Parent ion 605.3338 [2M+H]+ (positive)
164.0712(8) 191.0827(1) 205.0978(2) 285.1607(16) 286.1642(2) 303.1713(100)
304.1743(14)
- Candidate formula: C17H22N2O3
- Which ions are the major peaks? 303.1713 C17H23N2O3+; 285.1607 C17H21N2O2+; 164.0712 C9H10NO2+
- Unsaturation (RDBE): 8
- SMILES: CC(C)c1cc(C(=O)N2CC3CC4CC3C2C4O)cc(O)n1
- Instrument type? Bruker timsTOF Pro 2
- Collision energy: 20/40/60 eV combined
- Collision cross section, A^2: 252.8
